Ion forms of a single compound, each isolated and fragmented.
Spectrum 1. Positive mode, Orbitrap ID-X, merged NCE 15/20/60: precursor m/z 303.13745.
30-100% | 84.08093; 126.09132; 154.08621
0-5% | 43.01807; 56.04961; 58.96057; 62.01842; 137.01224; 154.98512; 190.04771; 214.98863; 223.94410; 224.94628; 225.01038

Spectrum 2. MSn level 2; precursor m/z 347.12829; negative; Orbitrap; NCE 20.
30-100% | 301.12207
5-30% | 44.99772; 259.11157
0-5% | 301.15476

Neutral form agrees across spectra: 302.1302 from 303.13745 as [M+H]+; 302.1301 from 347.12829 as [M+HCOO]-.
Question: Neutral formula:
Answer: C13H22N2O4S
Question: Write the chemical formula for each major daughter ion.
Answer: from the [M+H]+ precursor, 154.08621 C8H12NO2+; 126.09132 C7H12NO+; 84.08093 C5H10N+
Question: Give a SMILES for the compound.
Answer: CC(=O)N1CCCCC1C(=O)NCC1(S(C)(=O)=O)CC1
